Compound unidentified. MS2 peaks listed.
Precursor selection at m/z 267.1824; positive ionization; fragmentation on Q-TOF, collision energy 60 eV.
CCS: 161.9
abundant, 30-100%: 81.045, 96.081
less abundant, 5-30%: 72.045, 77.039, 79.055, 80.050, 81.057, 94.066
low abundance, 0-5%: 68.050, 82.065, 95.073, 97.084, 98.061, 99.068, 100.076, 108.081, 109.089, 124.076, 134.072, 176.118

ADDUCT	[M+H]+
FORMULA	C13H22N4O2
GROUPS	amide, alcohol, tertiary amine, piperidine, pyrazole
SMILES	CN(C)C(=O)CC1(O)CCCN(Cc2cc[nH]n2)C1
NAME	2-{3-hydroxy-1-[(1H-pyrazol-3-yl)methyl]piperidin-3-yl}-N,N-dimethylacetamide
